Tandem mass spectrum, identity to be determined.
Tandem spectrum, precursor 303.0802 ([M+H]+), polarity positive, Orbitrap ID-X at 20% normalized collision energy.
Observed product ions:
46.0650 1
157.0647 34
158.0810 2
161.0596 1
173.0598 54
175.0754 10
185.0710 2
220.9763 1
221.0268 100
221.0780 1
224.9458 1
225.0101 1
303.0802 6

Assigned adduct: [M+H]+. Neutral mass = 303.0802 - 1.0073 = 302.0729 Da.
Note: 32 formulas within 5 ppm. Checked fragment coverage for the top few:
C7H16ClFN6O2S +0.4 ppm, 97%
C8H20ClN4O2PS -1.3 ppm, 81%
C15H14N2O3S +1.4 ppm, 98%
C12H15FN2O4S -2.4 ppm, 98%
C13H19O4PS -4.1 ppm, 96%
Fragment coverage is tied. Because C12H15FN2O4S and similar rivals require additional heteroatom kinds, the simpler C15H14N2O3S is chosen (+1.4 ppm; RDBE 10).
Major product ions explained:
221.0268 C11H9O3S+, loss of C4H6N2
157.0647 C11H9O+, loss of C4H6N2O2S
Matched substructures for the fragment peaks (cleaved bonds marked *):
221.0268 *S(=O)(=O)c1ccc(OC)c2ccccc12
157.0647 *c1ccc(OC)c2ccccc12
Compound: COc1ccc(S(=O)(=O)n2cnc(C)c2)c2ccccc12; Formula: C15H14N2O3S
